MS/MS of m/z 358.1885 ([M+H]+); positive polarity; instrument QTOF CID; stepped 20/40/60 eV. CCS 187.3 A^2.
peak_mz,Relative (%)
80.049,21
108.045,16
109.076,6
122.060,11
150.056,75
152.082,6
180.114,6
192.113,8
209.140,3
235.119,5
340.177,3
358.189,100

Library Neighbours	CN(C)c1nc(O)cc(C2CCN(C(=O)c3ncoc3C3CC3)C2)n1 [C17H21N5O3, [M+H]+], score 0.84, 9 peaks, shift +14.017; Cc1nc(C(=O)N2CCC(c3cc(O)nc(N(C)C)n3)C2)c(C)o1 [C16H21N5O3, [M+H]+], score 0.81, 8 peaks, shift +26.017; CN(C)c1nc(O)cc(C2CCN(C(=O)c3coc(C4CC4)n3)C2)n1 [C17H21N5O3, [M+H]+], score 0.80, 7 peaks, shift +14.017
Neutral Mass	357.1801
Candidate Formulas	C15H30ClF2N3S (-1.3 ppm), C18H23N5O3 (+3.2 ppm), C14H29ClFN3O4 (-5.1 ppm), C15H25ClFN7 (-8.9 ppm); 44 CHNOPSFCl formulas within 10 ppm
Formula	C18H23N5O3
Name	6-[1-(2-cyclopropyl-5-methyl-1,3-oxazole-4-carbonyl)pyrrolidin-3-yl]-2-(dimethylamino)pyrimidin-4-ol
Smiles	Cc1oc(C2CC2)nc1C(=O)N1CCC(c2cc(O)nc(N(C)C)n2)C1
